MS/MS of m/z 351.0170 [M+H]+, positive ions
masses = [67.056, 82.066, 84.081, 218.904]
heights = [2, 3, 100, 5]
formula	C12H16BrFN2O2S
smiles	CN(C1CCNCC1)S(=O)(=O)c1cc(F)ccc1Br
instrument	Bruker timsTOF Pro 2
collision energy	40 eV
ccs	163.9
